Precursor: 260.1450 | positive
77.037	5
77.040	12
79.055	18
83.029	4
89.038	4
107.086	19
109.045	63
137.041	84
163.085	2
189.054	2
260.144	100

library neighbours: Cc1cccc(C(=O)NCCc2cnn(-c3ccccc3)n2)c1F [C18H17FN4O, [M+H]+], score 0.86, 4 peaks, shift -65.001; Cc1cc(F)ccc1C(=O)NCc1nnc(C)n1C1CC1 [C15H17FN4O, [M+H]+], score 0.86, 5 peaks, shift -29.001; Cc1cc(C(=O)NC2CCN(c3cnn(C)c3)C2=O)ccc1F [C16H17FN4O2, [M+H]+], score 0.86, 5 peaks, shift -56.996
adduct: [M+H-H2O]+
neutral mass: 277.1478
formula: C16H20FNO2
diagnostic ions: 109.045 = fluorobenzyl; 77.037 = phenyl
smiles: c1cc(F)cc(C)c1C(=O)NC1C2CCC(C2)C1CO
instrument: Bruker timsTOF Pro 2
collision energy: 20/40/60 eV combined
ccs: 156.7
